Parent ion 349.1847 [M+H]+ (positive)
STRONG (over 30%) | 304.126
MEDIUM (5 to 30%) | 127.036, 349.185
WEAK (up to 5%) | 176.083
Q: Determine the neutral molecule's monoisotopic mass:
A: 348.1762
Q: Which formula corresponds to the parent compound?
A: C18H22F2N4O
Q: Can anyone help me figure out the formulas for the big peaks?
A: 304.126 C16H16F2N3O+, 127.036 C7H5F2+
Q: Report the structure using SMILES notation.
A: CNc1cc(C(=O)N(CCN(C)C)Cc2ccc(F)c(F)c2)ccn1
Q: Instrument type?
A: Bruker timsTOF Pro 2
Q: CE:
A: 20 eV
Q: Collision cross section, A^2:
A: 185.4
